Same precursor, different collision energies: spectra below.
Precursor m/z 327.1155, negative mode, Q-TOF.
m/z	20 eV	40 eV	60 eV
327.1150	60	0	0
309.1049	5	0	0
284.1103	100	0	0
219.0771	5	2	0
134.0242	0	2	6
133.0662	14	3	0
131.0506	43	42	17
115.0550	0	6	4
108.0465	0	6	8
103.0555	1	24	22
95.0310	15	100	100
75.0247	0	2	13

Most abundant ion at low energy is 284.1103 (C17H15FNO2-); at high energy it is 95.0310 (C6H4F-).
- Adduct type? [M-H]-
- MS2 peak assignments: 284.1103 C17H15FNO2-; 133.0662 C9H9O-; 131.0506 C9H7O-; 103.0555 C8H7-; 95.0310 C6H4F-
- Deduce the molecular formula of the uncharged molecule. C18H17FN2O3
- SMILES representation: NC(=O)C(NC(=O)C1OCCc2ccccc21)c1ccc(F)cc1
